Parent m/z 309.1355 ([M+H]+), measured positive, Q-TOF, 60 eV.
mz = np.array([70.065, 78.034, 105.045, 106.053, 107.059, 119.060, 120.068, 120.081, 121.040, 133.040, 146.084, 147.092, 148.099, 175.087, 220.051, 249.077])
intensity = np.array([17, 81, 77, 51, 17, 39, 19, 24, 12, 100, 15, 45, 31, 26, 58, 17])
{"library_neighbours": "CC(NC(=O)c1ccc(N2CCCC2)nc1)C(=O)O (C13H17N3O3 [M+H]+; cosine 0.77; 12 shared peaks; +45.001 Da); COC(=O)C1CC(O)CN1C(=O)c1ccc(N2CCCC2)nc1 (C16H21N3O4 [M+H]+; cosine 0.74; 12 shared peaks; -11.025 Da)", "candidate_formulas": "C17H16N4O2 (+2.9 ppm), C13H24O6S (-3.7 ppm), C12H17ClN8 (+5.7 ppm), C14H20N4O2S (-8.0 ppm); 35 CHNOPSFCl formulas within 10 ppm", "formula": "C17H16N4O2", "diagnostic_ions": "70.065 = pyrrolinium (proline/pyrrolidine immonium)", "rdbe": "12", "smiles": "N#Cc1ccc(O)c(NC(=O)c2ccc(N3CCCC3)nc2)c1"}
